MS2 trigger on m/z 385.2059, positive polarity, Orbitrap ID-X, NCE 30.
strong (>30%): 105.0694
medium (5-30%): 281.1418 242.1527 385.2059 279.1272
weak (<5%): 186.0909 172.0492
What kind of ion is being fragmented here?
[M+H]+
What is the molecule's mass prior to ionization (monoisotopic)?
384.1984
What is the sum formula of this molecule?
C21H28N4OS
Determine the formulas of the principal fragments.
281.1418 C13H21N4OS+, 279.1272 C13H19N4OS+, 105.0694 C8H9+
Proposed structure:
Cc1ccc(CN(Cc2cc(=O)n3nc(C(C)C)sc3n2)CC(C)C)cc1
